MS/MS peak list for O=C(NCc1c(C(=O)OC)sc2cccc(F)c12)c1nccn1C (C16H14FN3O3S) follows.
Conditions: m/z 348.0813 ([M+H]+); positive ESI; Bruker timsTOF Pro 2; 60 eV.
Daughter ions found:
101.039 ... 3%; 109.041 ... 4%; 121.045 ... 5%; 133.045 ... 5%; 145.011 ... 19%; 151.002 ... 4%; 152.010 ... 16%; 165.017 ... 100%;
178.997 ... 23%; 193.012 ... 70%; 223.023 ... 2%
